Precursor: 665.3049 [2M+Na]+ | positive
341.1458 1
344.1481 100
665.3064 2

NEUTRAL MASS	321.1576
FORMULA	C17H23NO5
INSTRUMENT	Bruker timsTOF Pro 2
COLLISION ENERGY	stepped 20/40/60 eV
CCS	253.8
